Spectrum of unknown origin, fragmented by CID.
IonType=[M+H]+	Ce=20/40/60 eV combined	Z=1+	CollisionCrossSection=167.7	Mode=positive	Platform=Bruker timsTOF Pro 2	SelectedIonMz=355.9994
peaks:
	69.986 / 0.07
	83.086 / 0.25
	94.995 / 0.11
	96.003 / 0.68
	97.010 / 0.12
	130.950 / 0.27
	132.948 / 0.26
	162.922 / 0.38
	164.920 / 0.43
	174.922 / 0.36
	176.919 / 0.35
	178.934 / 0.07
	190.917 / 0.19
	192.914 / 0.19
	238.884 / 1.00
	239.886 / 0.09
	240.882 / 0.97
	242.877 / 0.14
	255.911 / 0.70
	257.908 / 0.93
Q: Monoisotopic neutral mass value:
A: 354.9911
Q: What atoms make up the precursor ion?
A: C11H19BrNO3S2+
Q: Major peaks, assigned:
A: 255.911 C5H7BrNO2S2+; 238.884 C5H4BrO2S2+; 174.922 C5H4BrS+; 162.922 C4H4BrS+; 96.003 C5H4S+
Q: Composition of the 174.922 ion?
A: C5H4BrS+
Q: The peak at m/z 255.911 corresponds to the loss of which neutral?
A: C6H12O
Q: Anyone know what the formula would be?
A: C11H18BrNO3S2
Q: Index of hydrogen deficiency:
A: 3
Q: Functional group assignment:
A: alcohol; sulfonamide; thiophene; aryl bromide
Q: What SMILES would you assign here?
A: Cc1cc(S(=O)(=O)NC(CO)C(C)(C)C)sc1Br
